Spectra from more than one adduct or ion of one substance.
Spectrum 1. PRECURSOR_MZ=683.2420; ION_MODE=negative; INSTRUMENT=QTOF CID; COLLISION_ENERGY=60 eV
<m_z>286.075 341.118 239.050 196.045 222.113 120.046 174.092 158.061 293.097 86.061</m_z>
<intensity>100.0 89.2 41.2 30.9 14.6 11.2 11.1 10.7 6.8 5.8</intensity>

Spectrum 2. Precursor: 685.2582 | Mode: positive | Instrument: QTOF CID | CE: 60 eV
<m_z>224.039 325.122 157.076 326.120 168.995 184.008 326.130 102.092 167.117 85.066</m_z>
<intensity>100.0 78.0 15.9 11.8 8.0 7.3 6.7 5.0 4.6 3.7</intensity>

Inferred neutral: 342.1246 from 683.2420 as [2M-H]-; 342.1255 from 685.2582 as [2M+H]+
FORMULA: C15H22N2O5S
FRAGMENTS: from the [2M-H]- precursor, 341.118 C15H21N2O5S-, 286.075 C12H16NO5S-, 222.113 C12H16NO3-, 174.092 C11H12NO-, 120.046 C7H6NO-
SMILES: C=CCNS(=O)(=O)c1cccc(C(=O)NCC(C)(CO)CO)c1
